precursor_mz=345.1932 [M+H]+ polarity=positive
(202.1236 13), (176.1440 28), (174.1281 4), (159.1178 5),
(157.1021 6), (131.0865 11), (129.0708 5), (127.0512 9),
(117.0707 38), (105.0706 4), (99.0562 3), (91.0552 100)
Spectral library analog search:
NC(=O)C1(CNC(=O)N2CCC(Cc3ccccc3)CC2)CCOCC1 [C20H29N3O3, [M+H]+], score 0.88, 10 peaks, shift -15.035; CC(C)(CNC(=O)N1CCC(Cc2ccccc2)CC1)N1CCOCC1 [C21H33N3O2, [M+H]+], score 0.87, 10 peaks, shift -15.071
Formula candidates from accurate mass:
C10H26ClFN8O2 (+2.3 ppm), C18H24N4O3 (+3.1 ppm), C14H28F3N2O2P (+5.4 ppm), C13H22F2N8O (-7.4 ppm), C18H27ClF2N2 (+8.3 ppm); 41 CHNOPSFCl formulas within 10 ppm
Composition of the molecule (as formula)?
C18H24N4O3
Substructure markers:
91.0552 = benzyl/tropylium
Structure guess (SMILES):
O=C(NCCN1C(=O)CNC1=O)N1CCC(Cc2ccccc2)CC1
Any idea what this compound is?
4-benzyl-N-[2-(2,5-dioxoimidazolidin-1-yl)ethyl]piperidine-1-carboxamide
Instrument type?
Bruker timsTOF Pro 2
Collision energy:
40 eV
Collision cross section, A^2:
190.3
